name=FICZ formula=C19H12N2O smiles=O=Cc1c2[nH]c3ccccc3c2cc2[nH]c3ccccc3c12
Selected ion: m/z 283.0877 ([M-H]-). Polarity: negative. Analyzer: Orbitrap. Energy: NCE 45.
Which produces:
283.0868,31 C19H11N2O-
255.0920,42 C18H11N2-
254.0841,100 C18H10N2-
253.0764,9 C18H9N2-
